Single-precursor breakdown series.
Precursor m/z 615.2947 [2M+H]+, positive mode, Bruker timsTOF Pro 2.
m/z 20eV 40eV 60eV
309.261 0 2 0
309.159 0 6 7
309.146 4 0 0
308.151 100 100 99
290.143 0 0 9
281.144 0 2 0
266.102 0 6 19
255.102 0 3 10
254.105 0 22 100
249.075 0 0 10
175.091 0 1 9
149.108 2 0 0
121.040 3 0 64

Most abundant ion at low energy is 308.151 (C17H18N5O+); at high energy it is 254.105 (C13H12N5O+).
1. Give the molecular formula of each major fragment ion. 308.151 C17H18N5O+; 266.102 C14H12N5O+; 254.105 C13H12N5O+; 249.075 C14H9N4O+; 121.040 C6H5N2O+
2. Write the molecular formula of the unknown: C17H17N5O
3. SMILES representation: O=C(Nc1ccc2nc[nH]c2c1)c1ccc(NCC2CC2)nc1
